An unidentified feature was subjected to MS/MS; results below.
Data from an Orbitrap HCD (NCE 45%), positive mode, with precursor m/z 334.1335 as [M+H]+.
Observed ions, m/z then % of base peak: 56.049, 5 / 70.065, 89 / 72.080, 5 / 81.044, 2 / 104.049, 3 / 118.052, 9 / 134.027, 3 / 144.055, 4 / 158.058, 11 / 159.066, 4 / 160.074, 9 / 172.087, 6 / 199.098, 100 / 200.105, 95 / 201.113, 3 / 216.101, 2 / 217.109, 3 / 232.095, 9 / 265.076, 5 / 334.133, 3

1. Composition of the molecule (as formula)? C15H19N5O2S
2. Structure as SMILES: C=CCNc1n[nH]c(-c2cccc(S(=O)(=O)N3CCCC3)c2)n1
